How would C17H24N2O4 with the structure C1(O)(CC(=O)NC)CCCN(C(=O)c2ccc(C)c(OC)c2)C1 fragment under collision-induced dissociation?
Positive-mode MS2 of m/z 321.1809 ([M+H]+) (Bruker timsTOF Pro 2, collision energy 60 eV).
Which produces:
Large [> 30 %]: 91.054 [C7H7+]
Medium [5–30 %]: 77.039 [C6H5+]; 78.046 [C6H6+]; 96.081 [C6H10N+]; 105.034 [C7H5O+]; 106.041 [C7H6O+]; 121.065 [C8H9O+]; 149.060 [C9H9O2+]
Small [≤ 5 %]: 65.039 [C5H5+]; 93.070 [C7H9+]
CCS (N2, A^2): 177.3
